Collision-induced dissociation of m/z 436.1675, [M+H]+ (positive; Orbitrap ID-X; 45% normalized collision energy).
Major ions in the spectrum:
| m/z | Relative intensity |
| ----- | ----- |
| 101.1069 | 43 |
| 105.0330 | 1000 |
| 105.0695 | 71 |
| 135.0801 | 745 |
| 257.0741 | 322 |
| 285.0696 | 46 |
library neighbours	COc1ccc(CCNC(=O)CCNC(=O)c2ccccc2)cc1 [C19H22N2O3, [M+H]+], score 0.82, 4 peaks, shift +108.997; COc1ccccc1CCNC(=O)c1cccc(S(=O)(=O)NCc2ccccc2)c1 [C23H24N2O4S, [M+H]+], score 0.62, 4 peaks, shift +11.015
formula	C24H25N3O3S
diagnostic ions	105.0330 = benzoyl
smiles	COc1ccccc1CCNC(=O)C1CCCc2sc(NC(=O)c3ccccc3)nc21
